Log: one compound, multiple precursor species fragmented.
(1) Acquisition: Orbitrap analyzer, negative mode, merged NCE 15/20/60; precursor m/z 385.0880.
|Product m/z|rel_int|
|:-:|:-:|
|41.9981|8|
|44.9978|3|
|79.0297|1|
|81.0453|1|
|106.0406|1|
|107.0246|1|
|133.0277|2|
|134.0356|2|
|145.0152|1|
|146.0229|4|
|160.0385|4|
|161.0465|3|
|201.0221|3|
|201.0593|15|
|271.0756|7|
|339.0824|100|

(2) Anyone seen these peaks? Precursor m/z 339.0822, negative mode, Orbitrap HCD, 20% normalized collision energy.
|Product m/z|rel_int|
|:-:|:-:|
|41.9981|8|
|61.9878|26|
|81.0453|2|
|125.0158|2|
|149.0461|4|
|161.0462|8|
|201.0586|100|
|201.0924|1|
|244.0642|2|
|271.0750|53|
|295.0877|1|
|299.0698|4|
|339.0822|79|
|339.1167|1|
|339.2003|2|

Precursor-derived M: 340.0898 from 385.0880 as [M+HCOO]-, 340.0895 from 339.0822 as [M-H]-.
Formula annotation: C15H15ClF2N4O
Which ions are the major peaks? from the [M-H]- precursor, 299.0698 C15H12ClN4O-; 271.0750 C14H12ClN4-; 161.0462 C7H5N4O-; 149.0461 C6H5N4O-; 41.9981 CNO-
What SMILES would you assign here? Cn1ncc(NC(=O)N2CC(c3ccc(Cl)cc3)C2)c1C(F)F
Chemical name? 3-(4-chlorophenyl)-N-[5-(difluoromethyl)-1-methyl-1H-pyrazol-4-yl]azetidine-1-carboxamide
